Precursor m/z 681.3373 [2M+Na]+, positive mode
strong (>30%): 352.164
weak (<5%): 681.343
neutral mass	329.1739
formula	C18H23N3O3
precursor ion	C36H46N6NaO6+
instrument	Bruker timsTOF Pro 2
collision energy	20 eV
ccs	280.1
